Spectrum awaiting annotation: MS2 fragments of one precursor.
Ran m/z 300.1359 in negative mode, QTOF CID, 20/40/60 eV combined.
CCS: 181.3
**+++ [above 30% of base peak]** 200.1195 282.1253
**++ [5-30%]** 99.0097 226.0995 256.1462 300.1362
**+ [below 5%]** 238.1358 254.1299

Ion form [M-H]-; neutral M computed as 300.1359 + 1.0073 = 301.1432.
Exam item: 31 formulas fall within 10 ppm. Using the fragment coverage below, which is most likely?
C9H25ClN5O2P -0.9 ppm, 88%
C16H19N3O3 +1.8 ppm, 92%
C8H23N5O5S +3.9 ppm, 92%
C10H20N7O2P +5.2 ppm, 82%
Rather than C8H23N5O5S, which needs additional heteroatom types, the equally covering C16H19N3O3 is selected (+1.8 ppm, RDBE 9).
Major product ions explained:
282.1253 C16H16N3O2-, loss of water (H2O)
256.1462 C15H18N3O-, loss of carbon dioxide (CO2)
226.0995 C13H12N3O-, loss of C3H6O2 (methyl acetate or propionic acid)
200.1195 C12H14N3-, loss of C4H4O3
99.0097 C4H3O3-, loss of C12H15N3
Product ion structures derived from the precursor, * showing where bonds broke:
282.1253 *C(=O)CCC(=O)Nc1cc(-c2cc(C)c(C)cc2C)n[nH]1
256.1462 *CCC(=O)Nc1cc(-c2cc(C)c(C)cc2C)n[nH]1
226.0995 *C(=O)Nc1cc(-c2cc(C)c(C)cc2C)n[nH]1
200.1195 *Nc1cc(-c2cc(C)c(C)cc2C)n[nH]1
Verdict: 3-{[3-(2,4,5-trimethylphenyl)-1H-pyrazol-5-yl]carbamoyl}propanoic acid, formula C16H19N3O3, SMILES Cc1cc(C)c(-c2cc(NC(=O)CCC(=O)O)[nH]n2)cc1C.
